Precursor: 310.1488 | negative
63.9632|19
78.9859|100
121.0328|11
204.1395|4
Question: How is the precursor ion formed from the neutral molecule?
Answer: [M-H]-
Question: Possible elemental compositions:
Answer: C9H25N7OS2 (-0.4 ppm), C16H25NO3S (+1.8 ppm), C14H27F2NS2 (+2.5 ppm); 24 CHNOPSFCl formulas within 10 ppm
Question: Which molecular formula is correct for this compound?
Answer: C16H25NO3S
Question: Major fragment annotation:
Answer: 121.0328 C4H9O2S-; 78.9859 CH3O2S-; 63.9632 O2S-
Question: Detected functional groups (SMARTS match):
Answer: amide; sulfone; benzene ring
Question: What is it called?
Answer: N-(2,2-dimethyl-3-phenylpropyl)-2-(propane-1-sulfonyl)acetamide
Question: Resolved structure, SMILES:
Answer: CCCS(=O)(=O)CC(=O)NCC(C)(C)Cc1ccccc1
Question: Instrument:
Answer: Bruker timsTOF Pro 2
Question: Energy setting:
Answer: 40 eV
Question: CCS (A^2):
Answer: 177.6
